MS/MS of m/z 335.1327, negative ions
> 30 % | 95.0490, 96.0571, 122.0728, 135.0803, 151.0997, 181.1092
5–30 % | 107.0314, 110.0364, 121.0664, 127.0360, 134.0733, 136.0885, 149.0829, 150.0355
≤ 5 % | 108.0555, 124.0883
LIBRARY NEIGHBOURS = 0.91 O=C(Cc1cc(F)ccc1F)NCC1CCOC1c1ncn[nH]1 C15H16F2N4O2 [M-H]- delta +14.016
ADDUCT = [M-H]-
CANDIDATE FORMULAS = C16H18F2N4O2 (+0.6 ppm), C13H24F4O3S (+5.2 ppm), C19H25FS2 (+5.4 ppm); 56 CHNOPSFCl formulas within 10 ppm
FORMULA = C16H18F2N4O2
FRAGMENTS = 181.1092 C8H13N4O-, 127.0360 C7H5F2-, 122.0728 C6H8N3-, 96.0571 C4H6N3-, 95.0490 C6H7O-
GROUPS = amide; benzene ring; aryl fluoride
SMILES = Cc1nnc(C2OCCC2CNC(=O)Cc2ccc(F)cc2F)[nH]1
NAME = 2-(2,4-difluorophenyl)-N-{[(2S,3S)-2-(5-methyl-4H-1,2,4-triazol-3-yl)oxolan-3-yl]methyl}acetamide
INSTRUMENT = Bruker timsTOF Pro 2
COLLISION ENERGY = 60 eV
CCS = 175.0
